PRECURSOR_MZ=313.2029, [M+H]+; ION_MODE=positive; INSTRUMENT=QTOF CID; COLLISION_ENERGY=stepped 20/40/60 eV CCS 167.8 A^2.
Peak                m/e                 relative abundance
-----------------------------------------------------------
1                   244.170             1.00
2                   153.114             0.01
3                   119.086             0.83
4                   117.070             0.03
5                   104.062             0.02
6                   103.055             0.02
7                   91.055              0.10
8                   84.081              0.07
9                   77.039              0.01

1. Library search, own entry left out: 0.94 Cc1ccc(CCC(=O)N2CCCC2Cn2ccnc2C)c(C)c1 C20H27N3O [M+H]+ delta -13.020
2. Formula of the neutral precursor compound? C18H24N4O
3. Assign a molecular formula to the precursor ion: C18H25N4O+
4. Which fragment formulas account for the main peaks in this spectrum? 244.170 C16H22NO+, 119.086 C9H11+, 117.070 C9H9+, 91.055 C7H7+, 84.081 C5H10N+
5. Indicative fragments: 91.055 = benzyl/tropylium
6. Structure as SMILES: Cc1ccc(CCC(=O)N2CCCC2Cn2ccnn2)c(C)c1
